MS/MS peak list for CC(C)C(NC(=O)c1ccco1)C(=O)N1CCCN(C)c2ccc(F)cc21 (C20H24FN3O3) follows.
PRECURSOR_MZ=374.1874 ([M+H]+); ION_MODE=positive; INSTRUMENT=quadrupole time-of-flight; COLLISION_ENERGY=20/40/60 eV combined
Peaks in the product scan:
<mz>95.013 137.052 138.059 153.083 166.088 181.114 194.082 374.189</mz>
<intensity>100 5 4 9 100 92 16 10</intensity>
<ann>"" "C7H6FN2+" "C7H7FN2+" "C8H10FN2+" "" "C10H14FN2+" "C10H12NO3+" "C20H25FN3O3+"</ann>
CCS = 184.2
